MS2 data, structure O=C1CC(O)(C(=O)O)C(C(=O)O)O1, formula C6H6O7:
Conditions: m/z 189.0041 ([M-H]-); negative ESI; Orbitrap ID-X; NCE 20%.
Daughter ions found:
{"peak_list": {"127.0029": 100, "189.0031": 60, "73.0288": 39, "83.0132": 36, "99.0081": 27, "142.9978": 5, "57.0340": 3, "145.0132": 3}}
